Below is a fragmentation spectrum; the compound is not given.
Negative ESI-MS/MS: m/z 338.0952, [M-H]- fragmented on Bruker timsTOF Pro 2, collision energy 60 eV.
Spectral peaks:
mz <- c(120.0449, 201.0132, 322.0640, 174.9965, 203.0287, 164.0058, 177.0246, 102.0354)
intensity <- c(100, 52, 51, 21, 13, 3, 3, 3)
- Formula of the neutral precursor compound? C18H17N3O2S
- Output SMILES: CC(C)c1nc2ccc(NC(=O)c3ccc(C(N)=O)cc3)cc2s1
